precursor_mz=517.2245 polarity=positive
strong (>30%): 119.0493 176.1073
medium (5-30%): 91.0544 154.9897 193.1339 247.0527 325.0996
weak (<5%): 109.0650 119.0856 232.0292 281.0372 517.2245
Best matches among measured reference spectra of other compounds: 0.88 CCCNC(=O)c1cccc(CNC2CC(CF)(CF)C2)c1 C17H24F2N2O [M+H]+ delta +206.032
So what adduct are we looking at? [M+H]+
So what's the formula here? C31H33ClN2O3
RDBE: 16
Give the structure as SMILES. Cc1ccc(C(=O)N(CCCN)C(c2oc3cc(Cl)ccc3c(=O)c2Cc2ccccc2)C(C)C)cc1
Instrument: Orbitrap ID-X
Collision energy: NCE 20/30/60 merged
